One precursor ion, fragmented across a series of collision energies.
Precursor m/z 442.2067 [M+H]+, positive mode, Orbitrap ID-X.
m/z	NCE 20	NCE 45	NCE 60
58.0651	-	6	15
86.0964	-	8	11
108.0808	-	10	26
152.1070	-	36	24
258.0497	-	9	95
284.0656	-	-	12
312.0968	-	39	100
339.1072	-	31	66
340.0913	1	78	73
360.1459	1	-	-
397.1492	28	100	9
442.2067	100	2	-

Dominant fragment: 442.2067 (C23H29FN5OS+) at low energy, 312.0968 (C17H15FN3S+) at high energy.
fragments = 397.1492 C21H22FN4OS+; 340.0913 C18H15FN3OS+; 339.1072 C18H16FN4S+; 312.0968 C17H15FN3S+; 284.0656 C15H11FN3S+; 258.0497 C13H9FN3S+; 152.1070 C9H14NO+; 108.0808 C7H10N+
formula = C23H28FN5OS
name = N-[3-(DIMETHYLAMINO)PROPYL]-1-[5-(2-FLUOROPHENYL)-[1,3]THIAZOLO[5,4-B]PYRIDIN-2-YL]PIPERIDINE-4-CARBOXAMIDE
smiles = s1c(N2CCC(C(=O)NCCCN(C)C)CC2)nc2ccc(-c3ccccc3F)nc12
